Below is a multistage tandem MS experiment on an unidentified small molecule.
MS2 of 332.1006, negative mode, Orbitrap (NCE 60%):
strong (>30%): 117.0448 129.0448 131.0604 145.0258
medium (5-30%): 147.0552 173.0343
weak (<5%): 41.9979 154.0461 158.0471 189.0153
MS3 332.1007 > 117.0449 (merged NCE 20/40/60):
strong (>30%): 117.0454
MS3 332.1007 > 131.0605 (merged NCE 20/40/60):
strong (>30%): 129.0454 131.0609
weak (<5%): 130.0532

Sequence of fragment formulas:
C17H13F3N3O- -(C10H8F3NO)-> C7H5N2-
C17H13F3N3O- -(C9H6F3NO)-> C8H7N2-
Question: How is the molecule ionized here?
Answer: [M-H]-
Question: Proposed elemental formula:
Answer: C17H14F3N3O
Question: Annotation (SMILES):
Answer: O=C(Cc1c[nH]c2ncccc12)NCc1ccc(C(F)(F)F)cc1
Question: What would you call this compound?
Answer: 2-{1H-PYRROLO[2,3-B]PYRIDIN-3-YL}-N-{[4-(TRIFLUOROMETHYL)PHENYL]METHYL}ACETAMIDE
